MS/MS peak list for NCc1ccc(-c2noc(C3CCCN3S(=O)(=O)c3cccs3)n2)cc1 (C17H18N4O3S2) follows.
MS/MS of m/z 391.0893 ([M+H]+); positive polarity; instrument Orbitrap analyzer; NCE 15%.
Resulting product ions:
ms2 <- data.frame(Mz = c(215.1293, 216.0150, 244.1321, 362.0628, 374.0628, 391.0894),
  ab = c(2, 100, 66, 3, 13, 4))
